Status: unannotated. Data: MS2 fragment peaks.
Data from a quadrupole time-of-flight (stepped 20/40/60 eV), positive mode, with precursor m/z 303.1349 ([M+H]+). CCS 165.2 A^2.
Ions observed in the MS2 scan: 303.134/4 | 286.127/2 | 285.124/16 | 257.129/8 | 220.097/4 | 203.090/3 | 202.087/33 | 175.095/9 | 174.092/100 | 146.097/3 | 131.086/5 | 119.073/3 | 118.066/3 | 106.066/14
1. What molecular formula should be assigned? C16H18N2O4
2. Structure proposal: O=C(Cc1ccc(N2CCCC2=O)cc1)NC1(C(=O)O)CC1
